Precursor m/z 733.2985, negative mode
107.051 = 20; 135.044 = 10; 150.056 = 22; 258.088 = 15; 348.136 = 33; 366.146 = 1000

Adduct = [2M-H]-
Formula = C20H21N3O4
Fragments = 366.146 C20H20N3O4-, 348.136 C20H18N3O3-
Smiles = Cc1ccc(O)c(C(=O)NCc2ccc(C(=O)N3CCNC(=O)C3)cc2)c1
Instrument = Bruker timsTOF Pro 2
Collision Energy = 60 eV
Ccs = 257.0
